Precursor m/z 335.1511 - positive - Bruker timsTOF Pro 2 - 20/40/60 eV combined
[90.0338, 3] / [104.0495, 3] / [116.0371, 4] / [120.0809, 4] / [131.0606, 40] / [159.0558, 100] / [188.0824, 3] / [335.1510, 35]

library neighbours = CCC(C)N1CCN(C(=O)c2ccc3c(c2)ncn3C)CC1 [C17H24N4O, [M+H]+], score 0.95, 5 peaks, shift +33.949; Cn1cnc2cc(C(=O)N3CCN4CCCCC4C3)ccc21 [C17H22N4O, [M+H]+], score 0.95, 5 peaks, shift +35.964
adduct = [M+H]+
neutral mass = 334.1430
formula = C19H18N4O2
smiles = Cn1cnc2cc(C(=O)N3CCN(c4ccccc4)C(=O)C3)ccc21
